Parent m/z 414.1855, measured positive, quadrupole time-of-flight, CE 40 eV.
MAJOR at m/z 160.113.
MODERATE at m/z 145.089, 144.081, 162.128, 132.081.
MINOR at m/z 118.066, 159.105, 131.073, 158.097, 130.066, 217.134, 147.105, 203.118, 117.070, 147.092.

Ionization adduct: [M+H]+. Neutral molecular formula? C22H27N3O3S. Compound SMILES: CN(C)c1ccc(C2(C(=O)N3CCN(S(C)(=O)=O)c4ccccc4C3)CC2)cc1. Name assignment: 4-[1-(1-methanesulfonyl-2,3,4,5-tetrahydro-1H-1,4-benzodiazepine-4-carbonyl)cyclopropyl]-N,N-dimethylaniline.
